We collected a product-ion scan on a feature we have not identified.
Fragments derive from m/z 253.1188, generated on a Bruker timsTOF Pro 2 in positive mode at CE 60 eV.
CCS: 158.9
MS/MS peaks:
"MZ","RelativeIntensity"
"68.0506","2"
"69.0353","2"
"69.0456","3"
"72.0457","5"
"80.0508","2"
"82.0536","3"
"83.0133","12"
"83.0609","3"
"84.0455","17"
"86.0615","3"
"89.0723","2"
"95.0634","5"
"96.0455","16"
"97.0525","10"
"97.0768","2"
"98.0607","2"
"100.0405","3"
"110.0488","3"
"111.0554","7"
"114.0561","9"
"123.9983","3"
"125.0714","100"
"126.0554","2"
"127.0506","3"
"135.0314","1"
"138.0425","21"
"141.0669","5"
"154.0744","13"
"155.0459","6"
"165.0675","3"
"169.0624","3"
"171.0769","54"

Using [M+H]+, the arithmetic 253.1188 - 1.0073 gives 252.1115 Da for M.
Against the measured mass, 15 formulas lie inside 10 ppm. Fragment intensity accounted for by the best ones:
C12H16N2O4 +2.0 ppm, 98%
C10H18F2N2OS +2.9 ppm, 77%
C13H12N6 -3.3 ppm, 41%
C7H17ClN6O2 +5.4 ppm, 42%
C10H13FN6O -7.8 ppm, 72%
Second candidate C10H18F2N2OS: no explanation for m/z 138.0425. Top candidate C12H16N2O4: C6H6N2O2+.
With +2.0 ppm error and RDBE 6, C12H16N2O4 fits the fragments better than the alternatives.
Proposed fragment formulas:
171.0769 C7H11N2O3+, loss of C5H6O
155.0459 C6H7N2O3+, loss of C6H10O
154.0744 C7H10N2O2+, loss of C5H7O2
141.0669 C6H9N2O2+, loss of C6H8O2
138.0425 C6H6N2O2+, loss of C6H11O2
125.0714 C6H9N2O+, loss of C6H8O3
111.0554 C5H7N2O+, loss of C7H10O3
110.0488 C5H6N2O+, loss of C7H11O3
83.0133 C4H3O2+, loss of C8H14N2O2
Portions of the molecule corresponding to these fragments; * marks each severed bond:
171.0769 *OCc1cc(=O)n(C)c(=O)n1C
154.0744 *Cc1cc(=O)n(C)c(=O)n1C
141.0669 *c1cc(=O)n(C)c(=O)n1C
138.0425 *c1cc(=O)n(C)c(=O)n1C
Pretty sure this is Cn1c(COC(=O)C2CCC2)cc(=O)n(C)c1=O - formula checks out as C12H16N2O4.
